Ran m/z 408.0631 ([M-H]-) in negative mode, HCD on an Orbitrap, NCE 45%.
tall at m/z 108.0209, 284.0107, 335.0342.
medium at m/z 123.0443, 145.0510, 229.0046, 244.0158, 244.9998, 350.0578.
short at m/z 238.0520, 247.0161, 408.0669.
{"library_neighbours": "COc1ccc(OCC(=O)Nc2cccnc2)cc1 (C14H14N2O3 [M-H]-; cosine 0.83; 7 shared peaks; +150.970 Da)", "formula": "C22H16ClNO5", "precursor_ion": "C22H15ClNO5-", "smiles": "COc1ccc(OCC(=O)Nc2ccc3c(=O)c4cccc(Cl)c4oc3c2)cc1"}
